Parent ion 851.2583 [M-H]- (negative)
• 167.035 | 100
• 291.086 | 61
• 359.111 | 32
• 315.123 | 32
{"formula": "C39H48O21", "fragments": "359.111 C19H19O7-; 291.086 C15H15O6-; 167.035 C8H7O4-", "smiles": "COC(=O)C1=COC(OC2OC(CO)C(O)C(O)C2O)C(=CCOC(=O)c2ccc(OC3OC(CO)C(O)C(O)C3O)c(OC)c2)C1CC(=O)OCCc1ccc(O)cc1", "instrument": "Orbitrap ID-X", "collision_energy": "NCE 20%"}
